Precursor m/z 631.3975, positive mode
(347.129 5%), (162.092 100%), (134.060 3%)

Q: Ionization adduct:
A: [2M+H]+
Q: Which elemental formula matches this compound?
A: C18H25N3O2
Q: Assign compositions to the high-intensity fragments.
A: 162.092 C10H12NO+
Q: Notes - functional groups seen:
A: amide, lactam
Q: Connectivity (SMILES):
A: Cn1ccc(C(=O)NC2CCC(=O)NC2C2CC2)c1C1CCC1
Q: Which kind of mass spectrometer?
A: Bruker timsTOF Pro 2
Q: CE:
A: 40 eV
Q: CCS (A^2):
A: 246.6
